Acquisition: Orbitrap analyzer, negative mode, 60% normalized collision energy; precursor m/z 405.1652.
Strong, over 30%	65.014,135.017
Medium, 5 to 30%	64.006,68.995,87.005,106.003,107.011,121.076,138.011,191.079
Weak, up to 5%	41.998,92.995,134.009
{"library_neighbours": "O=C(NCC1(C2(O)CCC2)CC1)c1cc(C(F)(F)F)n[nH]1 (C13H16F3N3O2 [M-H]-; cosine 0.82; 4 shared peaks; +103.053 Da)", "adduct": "[M-H]-", "formula": "C19H21F3N6O", "smiles": "Cc1cc(C)n(-c2ccc(NC(=O)c3cnn(C(C)(C)C)c3C(F)(F)F)cn2)n1"}
